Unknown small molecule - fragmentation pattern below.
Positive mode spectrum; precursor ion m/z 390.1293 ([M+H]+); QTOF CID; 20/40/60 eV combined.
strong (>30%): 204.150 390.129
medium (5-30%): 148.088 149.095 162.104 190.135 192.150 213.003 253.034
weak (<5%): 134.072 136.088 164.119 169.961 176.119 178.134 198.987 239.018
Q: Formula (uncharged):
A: C18H24BrN5
Q: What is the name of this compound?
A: 5-bromo-3-methyl-2-(3-{5H,6H,7H,8H,9H-[1,2,4]triazolo[4,3-a]azepin-3-yl}piperidin-1-yl)pyridine
Q: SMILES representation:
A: Cc1cc(Br)cnc1N1CCCC(c2nnc3n2CCCCC3)C1
